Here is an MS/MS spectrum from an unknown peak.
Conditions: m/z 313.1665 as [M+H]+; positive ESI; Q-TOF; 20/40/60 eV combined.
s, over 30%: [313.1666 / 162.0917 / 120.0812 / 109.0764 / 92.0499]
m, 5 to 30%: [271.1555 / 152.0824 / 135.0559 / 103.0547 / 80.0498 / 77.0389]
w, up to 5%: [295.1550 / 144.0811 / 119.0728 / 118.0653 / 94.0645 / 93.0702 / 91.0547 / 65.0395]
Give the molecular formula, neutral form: C17H20N4O2
In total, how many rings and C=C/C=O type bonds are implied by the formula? 10
Annotated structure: CC(=O)Nc1cccc(C(C)NC(=O)NCc2cccnc2)c1
Exam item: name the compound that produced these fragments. N-{3-[1-({[(pyridin-3-yl)methyl]carbamoyl}amino)ethyl]phenyl}acetamide
